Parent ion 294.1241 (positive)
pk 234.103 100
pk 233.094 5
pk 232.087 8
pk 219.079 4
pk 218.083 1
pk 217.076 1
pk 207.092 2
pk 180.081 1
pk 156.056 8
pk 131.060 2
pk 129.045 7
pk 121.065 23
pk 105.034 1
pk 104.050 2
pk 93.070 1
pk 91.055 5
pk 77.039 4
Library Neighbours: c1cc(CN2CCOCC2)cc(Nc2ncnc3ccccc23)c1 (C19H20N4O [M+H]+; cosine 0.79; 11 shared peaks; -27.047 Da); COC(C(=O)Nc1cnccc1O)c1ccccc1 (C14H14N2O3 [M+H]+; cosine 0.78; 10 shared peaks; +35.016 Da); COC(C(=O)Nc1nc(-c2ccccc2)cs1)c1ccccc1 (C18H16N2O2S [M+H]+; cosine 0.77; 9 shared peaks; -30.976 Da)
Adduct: [M+H]+
Candidate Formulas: C9H17ClFN7O (+0.4 ppm), C17H15N3O2 (+1.4 ppm), C9H16F5N3O2 (+1.9 ppm), C11H21Cl2N5 (-2.0 ppm), C10H20N3O5P (+9.4 ppm); 27 CHNOPSFCl formulas within 10 ppm
Formula: C17H15N3O2
Fragments: 234.103 C15H12N3+, 232.087 C15H10N3+, 156.056 C9H6N3+, 129.045 C8H5N2+, 121.065 C8H9O+
Smiles: COC(C(=O)Nc1ccc2nccnc2c1)c1ccccc1
Instrument: Bruker timsTOF Pro 2
Collision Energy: 40 eV
Ccs: 175.2
